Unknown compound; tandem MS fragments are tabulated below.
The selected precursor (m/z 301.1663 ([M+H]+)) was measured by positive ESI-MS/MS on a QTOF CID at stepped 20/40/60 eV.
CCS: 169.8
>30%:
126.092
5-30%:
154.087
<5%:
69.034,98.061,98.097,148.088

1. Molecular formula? C16H20N4O2
2. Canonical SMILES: CCC(C(=O)Nc1ccc2c(C)n[nH]c2c1)N1CCCC1=O
